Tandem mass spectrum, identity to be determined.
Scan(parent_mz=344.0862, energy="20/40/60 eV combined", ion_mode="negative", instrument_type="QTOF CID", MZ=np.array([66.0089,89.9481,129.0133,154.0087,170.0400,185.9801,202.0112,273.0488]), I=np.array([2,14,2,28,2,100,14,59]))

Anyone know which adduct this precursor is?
[M-H]-
Calculate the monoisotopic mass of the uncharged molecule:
345.0929
Formula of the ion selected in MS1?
C12H18N5O3S2-
Note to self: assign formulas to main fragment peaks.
273.0488 C9H13N4O2S2-, 202.0112 C6H8N3OS2-, 185.9801 C5H4N3OS2-, 154.0087 C5H4N3OS-
Annotate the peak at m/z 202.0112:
C6H8N3OS2-
Loss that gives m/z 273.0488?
C3H5NO
Provide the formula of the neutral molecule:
C12H19N5O3S2
Compute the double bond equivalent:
6
Functional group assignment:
amide, imide, urea, thioether, morpholine
Deduced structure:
CCNC(=O)NC(=O)C(C)Sc1nnc(N2CCOCC2)s1
